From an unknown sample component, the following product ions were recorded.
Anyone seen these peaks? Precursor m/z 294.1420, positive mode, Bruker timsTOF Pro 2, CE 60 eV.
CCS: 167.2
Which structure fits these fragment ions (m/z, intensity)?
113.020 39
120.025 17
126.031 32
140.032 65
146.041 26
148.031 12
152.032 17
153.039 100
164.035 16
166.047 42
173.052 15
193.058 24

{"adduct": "[M+H]+", "formula": "C15H17F2N3O", "smiles": "C1CC(O)CCN1Cc1ccn(-c2ccc(F)cc2F)n1"}
